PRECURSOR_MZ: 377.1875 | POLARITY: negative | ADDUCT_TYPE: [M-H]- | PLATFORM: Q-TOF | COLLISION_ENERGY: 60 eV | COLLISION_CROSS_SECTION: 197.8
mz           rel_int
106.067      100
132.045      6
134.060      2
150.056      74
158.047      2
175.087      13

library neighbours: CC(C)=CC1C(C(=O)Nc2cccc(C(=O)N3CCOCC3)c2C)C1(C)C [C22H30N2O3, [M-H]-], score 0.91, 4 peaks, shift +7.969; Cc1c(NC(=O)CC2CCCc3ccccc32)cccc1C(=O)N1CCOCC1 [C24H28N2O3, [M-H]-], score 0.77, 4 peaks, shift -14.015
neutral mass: 378.1943
candidate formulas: C14H28FN6O3P (+0.9 ppm), C23H26N2O3 (+1.1 ppm), C14H29F3N2O6 (-7.9 ppm); 63 CHNOPSFCl formulas within 10 ppm
formula: C23H26N2O3
fragments: 175.087 C10H11N2O-, 132.045 C8H6NO-, 106.067 C7H8N-
rdbe: 12
smiles: Cc1c(NC(=O)C2(Cc3ccccc3)CC2)cccc1C(=O)N1CCOCC1
